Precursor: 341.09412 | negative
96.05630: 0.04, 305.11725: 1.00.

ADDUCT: [M+Cl]-
CANDIDATE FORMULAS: C15H19ClN4O (-0.1 ppm), C18H20F2S (-2.2 ppm), C12H19F5O3 (-2.3 ppm); 20 CHNOPSFCl formulas within 5 ppm
FORMULA: C15H19ClN4O
INSTRUMENT: Orbitrap ID-X
COLLISION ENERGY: NCE 20%
